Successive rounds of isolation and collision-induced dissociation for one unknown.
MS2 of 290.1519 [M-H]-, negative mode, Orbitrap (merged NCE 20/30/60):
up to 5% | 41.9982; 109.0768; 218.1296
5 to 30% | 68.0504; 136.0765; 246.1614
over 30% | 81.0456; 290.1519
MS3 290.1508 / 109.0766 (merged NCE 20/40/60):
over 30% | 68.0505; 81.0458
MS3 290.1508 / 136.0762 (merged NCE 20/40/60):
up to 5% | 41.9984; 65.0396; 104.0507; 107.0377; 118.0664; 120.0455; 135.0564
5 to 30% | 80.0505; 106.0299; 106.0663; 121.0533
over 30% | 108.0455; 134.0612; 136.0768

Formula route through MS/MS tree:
C15H20N3O3-, minus C9H11NO3 gives C6H9N2-
C15H20N3O3-, minus C7H10N2O2 gives C8H10NO-
formula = C15H21N3O3
smiles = CCn1nc(C)cc1C(=O)N1CCC2(CC1)CC2C(=O)O
